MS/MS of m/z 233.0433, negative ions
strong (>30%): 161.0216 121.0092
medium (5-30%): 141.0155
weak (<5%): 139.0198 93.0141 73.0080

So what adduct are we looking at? [M-H]-
Predicted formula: C10H9F3O3
Write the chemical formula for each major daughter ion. 161.0216 C7H4F3O-; 141.0155 C7H3F2O-; 121.0092 C7H2FO-
Product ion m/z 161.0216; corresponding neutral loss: C3H4O2
What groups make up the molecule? carboxylic acid; benzene ring; trifluoromethyl
Proposed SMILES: CC(Oc1ccc(C(F)(F)F)cc1)C(=O)O
Instrument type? Orbitrap ID-X
CE: 60% (normalized)
